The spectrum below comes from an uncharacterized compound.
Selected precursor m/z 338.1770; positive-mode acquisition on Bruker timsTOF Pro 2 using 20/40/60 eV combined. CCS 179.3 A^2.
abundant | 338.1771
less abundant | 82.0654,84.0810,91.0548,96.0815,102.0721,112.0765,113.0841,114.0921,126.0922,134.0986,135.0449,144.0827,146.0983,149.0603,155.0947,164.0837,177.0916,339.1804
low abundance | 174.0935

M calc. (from [M+H]+): 338.1770 - 1.0073 = 337.1697 Da
Entry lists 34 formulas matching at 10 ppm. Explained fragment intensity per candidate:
C18H24FNO4 +2.3 ppm, 89%
C14H23N7OS +3.7 ppm, 72%
C21H23NO3 +5.7 ppm, 70%
C15H24N5O2P +8.8 ppm, 81%
m/z 102.0721 unexplained by C15H24N5O2P; explained by C18H24FNO4 as C5H9FN+.
Best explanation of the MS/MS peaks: C18H24FNO4 (+2.3 ppm, RDBE 7).
Peak-by-peak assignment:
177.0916 C11H13O2+, loss of C7H12FNO2
146.0983 C7H13FNO+, loss of C11H12O3
134.0986 C6H13FNO+, loss of C12H12O3
114.0921 C6H12NO+, loss of C12H13FO3
113.0841 C6H11NO+, loss of C12H14FO3
96.0815 C6H10N+, loss of C12H15FO4
84.0810 C5H10N+, loss of C13H15FO4; tetrahydropyridinium (piperidine type)
Fragment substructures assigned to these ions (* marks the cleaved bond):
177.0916 *COc1cccc2c1OC(C)(C)C2
134.0986 *N1CCCC(F)(CO)C1
114.0921 *N1CCCC(*)(CO)C1
113.0841 *N1CCCC(*)(CO)C1
Result: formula C18H24FNO4, SMILES C1CN(C(=O)COc2cccc3c2OC(C)(C)C3)CC(F)(CO)C1
